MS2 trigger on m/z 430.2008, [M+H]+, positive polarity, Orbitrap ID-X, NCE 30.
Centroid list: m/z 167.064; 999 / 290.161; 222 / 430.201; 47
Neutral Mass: 429.1947
Formula: C20H27N7O2S
Smiles: Cc1cc(C)nc(SCCn2c(N3CCC(C)CC3)nc3c2c(=O)[nH]c(=O)n3C)n1
